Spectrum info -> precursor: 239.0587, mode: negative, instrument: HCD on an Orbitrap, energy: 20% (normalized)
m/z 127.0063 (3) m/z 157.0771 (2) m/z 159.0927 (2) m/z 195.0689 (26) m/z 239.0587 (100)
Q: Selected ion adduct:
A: [M-H]-
Q: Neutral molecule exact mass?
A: 240.0666
Q: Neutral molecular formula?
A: C11H13ClN2O2
Q: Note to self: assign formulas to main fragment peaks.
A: 195.0689 C10H12ClN2-; 127.0063 C5H4ClN2-
Q: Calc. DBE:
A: 6
Q: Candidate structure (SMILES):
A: O=C(O)C1CCN(c2ccc(Cl)cn2)CC1
Q: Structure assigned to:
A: 1-(5-chloropyridin-2-yl)piperidine-4-carboxylic acid
